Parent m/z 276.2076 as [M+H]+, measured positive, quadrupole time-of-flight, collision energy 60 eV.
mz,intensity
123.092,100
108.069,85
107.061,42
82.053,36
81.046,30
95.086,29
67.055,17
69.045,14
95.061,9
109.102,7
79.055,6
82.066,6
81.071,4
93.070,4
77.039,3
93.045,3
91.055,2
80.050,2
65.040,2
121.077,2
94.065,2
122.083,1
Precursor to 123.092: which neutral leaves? C9H15NO
Q: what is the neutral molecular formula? C16H25N3O
Which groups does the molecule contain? amide, imidazole
Output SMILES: CC(C)C(NC(=O)CC1CC2CCC1C2)c1ncc[nH]1
